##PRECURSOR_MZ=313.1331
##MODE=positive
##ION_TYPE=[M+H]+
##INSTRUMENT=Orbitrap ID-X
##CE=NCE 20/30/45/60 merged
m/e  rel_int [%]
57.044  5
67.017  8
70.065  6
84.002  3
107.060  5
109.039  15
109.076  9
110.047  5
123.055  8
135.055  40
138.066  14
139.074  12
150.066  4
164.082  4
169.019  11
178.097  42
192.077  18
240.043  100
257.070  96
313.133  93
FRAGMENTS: 257.070 C9H13N4O3S+; 240.043 C9H10N3O3S+; 178.097 C9H12N3O+
FORMULA: C13H20N4O3S
RDBE: 6
GROUPS: sulfonamide
SMILES: CCC(C)NS(=O)(=O)c1c(C)[nH]c(C)c1-c1nnc(C)o1
NAME: N-(BUTAN-2-YL)-2,5-DIMETHYL-4-(5-METHYL-1,3,4-OXADIAZOL-2-YL)-1H-PYRROLE-3-SULFONAMIDE
